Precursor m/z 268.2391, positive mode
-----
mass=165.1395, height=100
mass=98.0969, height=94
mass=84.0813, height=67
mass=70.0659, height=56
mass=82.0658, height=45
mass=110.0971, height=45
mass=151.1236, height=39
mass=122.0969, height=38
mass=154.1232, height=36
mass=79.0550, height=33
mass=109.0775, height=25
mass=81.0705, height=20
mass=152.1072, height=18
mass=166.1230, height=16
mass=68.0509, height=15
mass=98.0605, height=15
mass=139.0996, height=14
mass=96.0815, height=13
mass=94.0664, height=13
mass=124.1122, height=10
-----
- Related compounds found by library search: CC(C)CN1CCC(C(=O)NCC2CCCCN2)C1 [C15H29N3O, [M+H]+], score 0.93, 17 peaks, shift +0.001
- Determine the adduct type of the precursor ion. [M+H]+
- Candidate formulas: C15H29N3O (+2.8 ppm), C8H26FN9 (+8.6 ppm)
- Which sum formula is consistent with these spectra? C15H29N3O
- What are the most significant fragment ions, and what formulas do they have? 165.1395 C10H17N2+; 98.0969 C6H12N+; 84.0813 C5H10N+; 82.0658 C5H8N+; 70.0659 C4H8N+
- Diagnostic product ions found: 84.0813 = tetrahydropyridinium (piperidine type); 70.0659 = pyrrolinium (proline/pyrrolidine immonium)
- SMILES: CC(C)CN1CCC(C(=O)N2CCCCC2CN)C1
- MS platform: Bruker timsTOF Pro 2
- Energy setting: 60 eV
- Collision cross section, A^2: 170.7
